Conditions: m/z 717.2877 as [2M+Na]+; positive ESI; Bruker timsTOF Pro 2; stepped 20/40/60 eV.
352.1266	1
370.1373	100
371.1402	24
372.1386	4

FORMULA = C17H21N3O5
PRECURSOR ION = C34H42N6NaO10+
